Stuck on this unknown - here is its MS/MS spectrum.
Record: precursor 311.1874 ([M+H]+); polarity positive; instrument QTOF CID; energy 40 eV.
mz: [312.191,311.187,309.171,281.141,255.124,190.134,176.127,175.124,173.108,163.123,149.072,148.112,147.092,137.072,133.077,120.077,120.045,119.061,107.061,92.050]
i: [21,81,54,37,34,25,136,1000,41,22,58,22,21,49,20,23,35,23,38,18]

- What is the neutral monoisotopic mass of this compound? 310.1794
- Which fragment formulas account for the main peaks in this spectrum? 175.124 C11H15N2+, 173.108 C11H13N2+, 149.072 C8H9N2O+, 137.072 C7H9N2O+, 107.061 C6H7N2+
- Give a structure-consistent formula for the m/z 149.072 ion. C8H9N2O+
- Top-ranked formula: C18H22N4O
- Unsaturation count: 10
- Functional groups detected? amide; pyridine; piperidine
- Structure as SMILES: Cc1ccc(C(=O)NCc2ccc(N3CCCCC3)nc2)cn1
